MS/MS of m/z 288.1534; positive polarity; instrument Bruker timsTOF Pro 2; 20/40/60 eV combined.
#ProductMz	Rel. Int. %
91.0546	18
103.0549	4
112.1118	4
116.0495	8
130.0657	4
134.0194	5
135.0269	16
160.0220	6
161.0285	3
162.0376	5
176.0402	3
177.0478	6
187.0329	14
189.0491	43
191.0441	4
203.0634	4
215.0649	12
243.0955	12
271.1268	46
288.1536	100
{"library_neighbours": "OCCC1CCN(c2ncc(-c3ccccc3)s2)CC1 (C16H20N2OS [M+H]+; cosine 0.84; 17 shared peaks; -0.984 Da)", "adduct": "[M+H]+", "neutral_mass": "287.1456", "candidate_formulas": "C10H20F3N3O3 (+1.6 ppm), C16H21N3S (+1.8 ppm), C7H22ClN7O3 (-4.0 ppm), C13H25N3S2 (-10.0 ppm); 18 CHNOPSFCl formulas within 10 ppm", "formula": "C16H21N3S", "name": "2-[1-(5-phenyl-1,3-thiazol-2-yl)piperidin-4-yl]ethan-1-amine", "smiles": "NCCC1CCN(c2ncc(-c3ccccc3)s2)CC1"}
